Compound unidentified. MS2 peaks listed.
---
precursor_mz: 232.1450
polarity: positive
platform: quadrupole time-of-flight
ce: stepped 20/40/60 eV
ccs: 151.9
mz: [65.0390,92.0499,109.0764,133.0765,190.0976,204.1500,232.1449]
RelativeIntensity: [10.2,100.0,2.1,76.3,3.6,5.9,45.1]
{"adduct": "[M+H-H2O]+", "formula": "C13H19N3O2", "smiles": "CC(=O)NC(C(=O)Nc1cccc(C)n1)C(C)C"}
